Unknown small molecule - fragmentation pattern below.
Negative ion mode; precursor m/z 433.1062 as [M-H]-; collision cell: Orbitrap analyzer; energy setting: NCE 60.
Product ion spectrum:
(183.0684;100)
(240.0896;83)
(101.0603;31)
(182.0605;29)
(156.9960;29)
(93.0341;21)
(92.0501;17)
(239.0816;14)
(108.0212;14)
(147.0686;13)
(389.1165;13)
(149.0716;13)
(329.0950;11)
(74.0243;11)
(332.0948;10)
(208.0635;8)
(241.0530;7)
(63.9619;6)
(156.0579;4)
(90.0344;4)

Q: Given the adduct [M-H]-, what is the neutral mass? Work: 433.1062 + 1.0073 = 434.1135 Da.
5 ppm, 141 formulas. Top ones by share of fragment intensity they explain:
C13H19FN8O6S +0.6 ppm, 97%
C14H23N6O6PS -0.6 ppm, 100%
C17H19F4N4O3P +0.9 ppm, 96%
C12H17F2N10O4P -1.2 ppm, 99%
C20H22N2O7S -3.0 ppm, 100%
Rather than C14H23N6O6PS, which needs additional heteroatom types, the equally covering C20H22N2O7S is selected (-3.0 ppm, RDBE 11).
Annotated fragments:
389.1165 C19H21N2O5S-, loss of carbon dioxide (CO2)
329.0950 C17H17N2O3S-, loss of C3H4O4
156.9960 C6H5O3S-, loss of C14H16N2O4
149.0716 C8H9N2O-, loss of C12H12O6S
101.0603 C5H9O2-, loss of C15H12N2O5S
93.0341 C6H5O-, loss of C14H16N2O6S
92.0501 C6H6N-, loss of C14H15NO7S
Candidate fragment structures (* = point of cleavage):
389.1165 *CNC(=O)c1ccccc1NS(=O)(=O)c1ccc(OC(=O)C(C)(C)C)cc1
156.9960 *Oc1ccc(S(*)(=O)=O)cc1
149.0716 *CNC(=O)c1ccccc1N*
101.0603 *OC(=O)C(C)(C)C
What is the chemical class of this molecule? Benzoic acids and derivatives
Here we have Sivelestat, C20H22N2O7S, whose SMILES is CC(C)(C)C(=O)Oc1ccc(S(=O)(=O)Nc2ccccc2C(=O)NCC(=O)O)cc1.
